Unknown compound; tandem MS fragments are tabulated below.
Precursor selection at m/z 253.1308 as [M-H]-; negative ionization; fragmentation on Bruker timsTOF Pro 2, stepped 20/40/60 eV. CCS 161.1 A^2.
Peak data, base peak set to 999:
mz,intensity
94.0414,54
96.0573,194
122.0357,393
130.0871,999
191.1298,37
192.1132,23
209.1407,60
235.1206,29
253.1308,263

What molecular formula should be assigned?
C11H18N4O3
Please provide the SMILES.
C(=O)(O)C(CC(C)C)NC(=O)Cc1nc(C)n[nH]1
Give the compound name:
(2R)-4-methyl-2-[2-(3-methyl-1H-1,2,4-triazol-5-yl)acetamido]pentanoic acid
